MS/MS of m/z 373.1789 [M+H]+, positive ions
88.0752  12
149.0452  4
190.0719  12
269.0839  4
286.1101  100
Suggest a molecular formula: C18H21FN6O2
Precursor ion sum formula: C18H22FN6O2+
Peak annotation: 286.1101 C14H13FN5O+; 269.0839 C14H10FN4O+; 190.0719 C8H8N5O+; 149.0452 C6H5N4O+; 88.0752 C4H10NO+
SMILES: c12nc(NCC(c3ccc(F)cc3)N3CCOCC3)[nH]c(=O)c1cnn2C
MS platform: Orbitrap ID-X
Energy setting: NCE 30%
